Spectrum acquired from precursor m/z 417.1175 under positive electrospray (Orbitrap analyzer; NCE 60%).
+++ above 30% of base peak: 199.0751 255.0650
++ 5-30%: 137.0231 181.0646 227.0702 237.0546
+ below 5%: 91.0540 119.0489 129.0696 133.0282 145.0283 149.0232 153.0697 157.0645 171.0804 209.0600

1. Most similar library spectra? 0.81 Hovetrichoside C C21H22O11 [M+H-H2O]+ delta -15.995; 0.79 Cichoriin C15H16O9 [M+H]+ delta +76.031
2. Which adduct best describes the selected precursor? [M+H]+
3. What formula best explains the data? C21H20O9
4. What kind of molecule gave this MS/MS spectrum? Isoflavonoid O-glycosides
5. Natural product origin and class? Shikimates and Phenylpropanoids > Isoflavonoids > Isoflavones
6. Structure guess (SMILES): O=c1c(-c2ccc(O)cc2)coc2cc(OC3OC(CO)C(O)C(O)C3O)ccc12
7. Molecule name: Daidzin
